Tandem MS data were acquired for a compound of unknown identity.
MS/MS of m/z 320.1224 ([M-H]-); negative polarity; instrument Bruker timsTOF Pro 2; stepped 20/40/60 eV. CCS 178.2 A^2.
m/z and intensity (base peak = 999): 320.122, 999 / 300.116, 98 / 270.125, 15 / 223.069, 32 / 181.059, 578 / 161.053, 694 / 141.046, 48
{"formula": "C16H17F2N3O2", "smiles": "O=C(CC1CCCC(=O)N1)Nc1ccc2ccn(C(F)F)c2c1", "name": "N-[1-(difluoromethyl)-1H-indol-6-yl]-2-(6-oxopiperidin-2-yl)acetamide"}
